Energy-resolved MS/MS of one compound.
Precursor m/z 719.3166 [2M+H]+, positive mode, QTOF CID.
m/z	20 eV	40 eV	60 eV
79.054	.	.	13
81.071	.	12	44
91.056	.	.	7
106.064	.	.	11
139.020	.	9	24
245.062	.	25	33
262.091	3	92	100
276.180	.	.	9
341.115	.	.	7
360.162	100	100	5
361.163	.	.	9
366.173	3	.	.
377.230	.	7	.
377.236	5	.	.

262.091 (C14H16NO2S+) becomes the base peak at high energy, while 360.162 (C20H26NO3S+) holds that role at low energy.
Fragmentation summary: 360.162 C20H26NO3S+; 262.091 C14H16NO2S+; 139.020 C7H7OS+; 106.064 C7H8N+; 81.071 C6H9+; 79.054 C6H7+. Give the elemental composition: C20H25NO3S. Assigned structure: Cc1ccc(S(=O)(=O)c2ccc(CNC3CC(O)C3(C)C)cc2)cc1.
